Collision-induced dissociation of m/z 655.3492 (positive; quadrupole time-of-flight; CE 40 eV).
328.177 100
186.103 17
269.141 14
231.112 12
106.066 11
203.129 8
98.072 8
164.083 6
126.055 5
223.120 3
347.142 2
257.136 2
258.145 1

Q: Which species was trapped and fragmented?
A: [2M+H]+
Q: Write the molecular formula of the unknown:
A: C17H21N5O2
Q: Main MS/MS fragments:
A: 328.177 C17H22N5O2+; 231.112 C13H15N2O2+; 203.129 C11H15N4+; 186.103 C11H12N3+; 164.083 C8H10N3O+; 126.055 C6H8NO2+; 106.066 C7H8N+; 98.072 C4H8N3+
Q: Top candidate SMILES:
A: CC(=O)N1CC(C(=O)NC(c2ccccc2)c2nnc(C)n2C)C1
